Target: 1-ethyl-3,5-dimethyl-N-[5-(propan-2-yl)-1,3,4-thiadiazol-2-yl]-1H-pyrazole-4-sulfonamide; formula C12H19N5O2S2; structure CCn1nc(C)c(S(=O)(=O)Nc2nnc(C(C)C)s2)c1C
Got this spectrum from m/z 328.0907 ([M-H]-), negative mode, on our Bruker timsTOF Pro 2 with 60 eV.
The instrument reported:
[227.0605, 531], [211.0297, 199], [199.0294, 1000], [158.0159, 117], [157.0078, 82], [134.0592, 59]
[123.0923, 139], [122.0853, 52], [103.9684, 445], [95.0615, 52], [94.0539, 46], [81.0462, 59]
Collision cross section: 175.9
